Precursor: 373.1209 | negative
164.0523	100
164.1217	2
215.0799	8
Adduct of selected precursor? [M-H]-. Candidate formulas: C23H14N6 (+0.5 ppm), C19H19FN2O5 (+1.0 ppm), C13H21F3N2O7 (-5.1 ppm), C24H19FO3 (-9.7 ppm); 121 CHNOPSFCl formulas within 10 ppm. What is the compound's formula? C19H19FN2O5. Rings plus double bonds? 11. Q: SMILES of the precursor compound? C(NC(=O)CCN1C(=O)CCc2cc(F)ccc21)c1cc(C(=O)O)c(C)o1. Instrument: Bruker timsTOF Pro 2. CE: 40 eV. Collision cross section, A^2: 199.9.
